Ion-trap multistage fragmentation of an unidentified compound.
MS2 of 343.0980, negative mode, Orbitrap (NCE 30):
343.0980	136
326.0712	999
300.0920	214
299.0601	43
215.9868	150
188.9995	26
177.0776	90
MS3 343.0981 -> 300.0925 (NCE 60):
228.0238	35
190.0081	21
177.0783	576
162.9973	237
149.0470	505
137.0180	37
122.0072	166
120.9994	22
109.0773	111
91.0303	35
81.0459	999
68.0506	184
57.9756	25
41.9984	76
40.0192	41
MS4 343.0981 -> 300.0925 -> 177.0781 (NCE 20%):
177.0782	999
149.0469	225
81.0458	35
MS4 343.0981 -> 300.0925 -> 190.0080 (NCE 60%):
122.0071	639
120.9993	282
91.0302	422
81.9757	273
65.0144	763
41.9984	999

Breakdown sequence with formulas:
C15H15N6O2S- -(CHNO)-> C14H14N5OS- -(C6H10N2)-> C8H4N3OS-
1. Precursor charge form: [M-H]-
2. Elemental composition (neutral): C15H16N6O2S
3. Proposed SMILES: CCn1nc(C)cc1C(=O)Nc1nc(-c2c[nH]c(C(N)=O)c2)cs1
4. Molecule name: N-[4-(5-carbamoyl-1H-pyrrol-3-yl)-1,3-thiazol-2-yl]-1-ethyl-3-methyl-1H-pyrazole-5-carboxamide
